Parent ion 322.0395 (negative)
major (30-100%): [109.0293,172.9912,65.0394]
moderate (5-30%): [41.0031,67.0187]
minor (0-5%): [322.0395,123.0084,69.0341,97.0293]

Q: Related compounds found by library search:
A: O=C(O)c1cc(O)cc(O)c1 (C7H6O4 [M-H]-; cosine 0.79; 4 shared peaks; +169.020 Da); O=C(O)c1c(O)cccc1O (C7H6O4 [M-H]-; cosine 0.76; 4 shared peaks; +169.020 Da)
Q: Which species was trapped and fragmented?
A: [M-H]-
Q: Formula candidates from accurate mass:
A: C12H13ClF3N3S (-0.9 ppm), C9H12Cl2FN7O (+1.0 ppm), C14H13NO6S (+1.3 ppm), C14H11ClFN3O3 (-1.6 ppm); 42 CHNOPSFCl formulas within 5 ppm
Q: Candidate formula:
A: C14H13NO6S
Q: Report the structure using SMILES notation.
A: c1(O)ccc(S(=O)(=O)N2Cc3cc(O)cc(O)c3C2)c(O)c1
Q: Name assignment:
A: PS10
Q: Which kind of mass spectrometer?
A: Orbitrap ID-X, MSn scans merged into one pseudo-MS2
Q: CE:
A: merged NCE 15/20/40/60
